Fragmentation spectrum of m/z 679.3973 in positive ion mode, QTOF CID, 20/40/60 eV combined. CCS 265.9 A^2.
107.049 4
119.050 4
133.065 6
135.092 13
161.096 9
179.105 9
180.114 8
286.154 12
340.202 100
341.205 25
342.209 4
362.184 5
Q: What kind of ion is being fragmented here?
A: [2M+H]+
Q: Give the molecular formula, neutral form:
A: C20H25N3O2
Q: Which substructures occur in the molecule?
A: urea, benzene ring, pyridine
Q: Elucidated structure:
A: CC(c1ccncc1)N(C)C(=O)NCc1ccccc1OCC1CC1
